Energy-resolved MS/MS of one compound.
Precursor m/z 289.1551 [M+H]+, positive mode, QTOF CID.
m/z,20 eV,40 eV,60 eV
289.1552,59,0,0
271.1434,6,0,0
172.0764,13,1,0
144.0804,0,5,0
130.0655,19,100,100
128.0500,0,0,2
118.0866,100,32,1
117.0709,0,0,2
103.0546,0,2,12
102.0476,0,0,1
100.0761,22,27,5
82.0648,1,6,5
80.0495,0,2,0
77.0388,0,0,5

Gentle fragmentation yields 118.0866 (C5H12NO2+) as the main ion, while stronger fragmentation makes 130.0655 (C9H8N+) the main ion.
- Product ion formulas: 172.0764 C11H10NO+; 130.0655 C9H8N+; 118.0866 C5H12NO2+; 100.0761 C5H10NO+
- What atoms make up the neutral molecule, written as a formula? C16H20N2O3
- Please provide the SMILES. O=C(CCc1ccc2[nH]ccc2c1)N1CC(O)CC1CO
